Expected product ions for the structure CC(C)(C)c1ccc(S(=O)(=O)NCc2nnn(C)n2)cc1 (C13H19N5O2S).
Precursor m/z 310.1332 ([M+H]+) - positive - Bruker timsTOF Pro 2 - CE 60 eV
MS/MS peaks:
77.0397 34 C6H5+
79.0553 23 C6H7+
91.0554 100
103.0551 23
105.0710 80
115.0554 29 C9H7+
117.0710 42 C9H9+
131.0866 8 C10H11+
